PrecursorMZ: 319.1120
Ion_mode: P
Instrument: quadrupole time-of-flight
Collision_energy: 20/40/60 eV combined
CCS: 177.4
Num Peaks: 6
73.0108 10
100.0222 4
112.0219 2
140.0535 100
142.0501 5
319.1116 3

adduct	[M+H]+
formula	C16H18N2O3S
smiles	Cc1cnc(C(C)(C)NC(=O)Cc2ccc(C(=O)O)cc2)s1
name	4-({[2-(5-methyl-1,3-thiazol-2-yl)propan-2-yl]carbamoyl}methyl)benzoic acid
